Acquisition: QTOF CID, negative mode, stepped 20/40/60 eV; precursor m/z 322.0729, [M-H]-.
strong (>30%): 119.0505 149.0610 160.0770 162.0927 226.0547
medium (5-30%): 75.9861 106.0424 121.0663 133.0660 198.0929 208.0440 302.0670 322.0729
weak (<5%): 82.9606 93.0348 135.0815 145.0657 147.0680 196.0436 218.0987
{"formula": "C13H16F3NO3S", "groups": "sulfonamide, benzene ring, trifluoromethyl", "smiles": "CC1c2ccccc2OC1CNS(=O)(=O)CCC(F)(F)F"}
